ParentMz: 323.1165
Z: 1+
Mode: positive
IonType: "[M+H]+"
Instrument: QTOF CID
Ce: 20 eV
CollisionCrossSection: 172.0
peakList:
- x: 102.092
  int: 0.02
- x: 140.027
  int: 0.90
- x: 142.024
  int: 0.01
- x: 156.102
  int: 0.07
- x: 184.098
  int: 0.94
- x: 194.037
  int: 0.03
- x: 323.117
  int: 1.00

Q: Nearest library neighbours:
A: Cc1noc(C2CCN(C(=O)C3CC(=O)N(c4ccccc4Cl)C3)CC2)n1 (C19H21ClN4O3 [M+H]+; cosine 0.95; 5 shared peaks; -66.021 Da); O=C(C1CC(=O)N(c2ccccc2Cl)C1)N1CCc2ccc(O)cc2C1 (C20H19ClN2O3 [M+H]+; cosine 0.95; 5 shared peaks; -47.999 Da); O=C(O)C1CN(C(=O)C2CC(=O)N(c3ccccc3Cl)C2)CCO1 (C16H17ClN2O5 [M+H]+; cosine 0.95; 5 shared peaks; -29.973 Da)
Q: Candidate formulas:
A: C10H22F3N2O2PS (+0.2 ppm), C16H19ClN2O3 (+2.5 ppm), C14H24ClO4P (-2.6 ppm), C10H17F2N6O2P (-8.2 ppm); 61 CHNOPSFCl formulas within 10 ppm
Q: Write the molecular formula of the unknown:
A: C16H19ClN2O3
Q: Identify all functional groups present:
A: amide, lactam, benzene ring, aryl chloride
Q: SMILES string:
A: O=C(C1CC(=O)N(c2ccccc2Cl)C1)N1CCCOCC1
